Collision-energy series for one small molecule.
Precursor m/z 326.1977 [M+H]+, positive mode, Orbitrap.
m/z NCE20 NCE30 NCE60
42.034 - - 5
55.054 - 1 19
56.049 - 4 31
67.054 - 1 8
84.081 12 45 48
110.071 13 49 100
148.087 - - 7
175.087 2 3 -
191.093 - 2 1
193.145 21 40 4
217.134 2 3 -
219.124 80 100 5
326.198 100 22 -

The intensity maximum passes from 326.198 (C18H24N5O+) at low energy to 110.071 (C5H8N3+) at high energy.
{"formula": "C18H23N5O", "smiles": "C1CC(N(C)c2ccncn2)CCN1C(=O)Nc1ccccc1C"}
